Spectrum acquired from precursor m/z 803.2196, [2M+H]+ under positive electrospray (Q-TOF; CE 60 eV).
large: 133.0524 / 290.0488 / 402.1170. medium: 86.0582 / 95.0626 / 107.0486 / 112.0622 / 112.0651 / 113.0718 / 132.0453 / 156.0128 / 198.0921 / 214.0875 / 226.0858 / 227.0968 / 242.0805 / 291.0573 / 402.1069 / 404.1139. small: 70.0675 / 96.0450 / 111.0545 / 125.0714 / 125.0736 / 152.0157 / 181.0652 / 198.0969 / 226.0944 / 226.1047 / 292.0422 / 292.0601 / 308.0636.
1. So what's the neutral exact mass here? 401.1045
2. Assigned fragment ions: 290.0488 C14H12NO4S+, 198.0921 C13H12NO+, 152.0157 C7H6NOS+, 132.0453 C8H6NO+, 113.0718 C5H9N2O+, 111.0545 C5H7N2O+, 107.0486 C7H7O+, 96.0450 C5H6NO+
3. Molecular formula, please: C19H19N3O5S
4. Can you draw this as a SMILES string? c1cc(NC(=O)COc2ccccc2)ccc1S(=O)(=O)Nc1onc(C)c1C
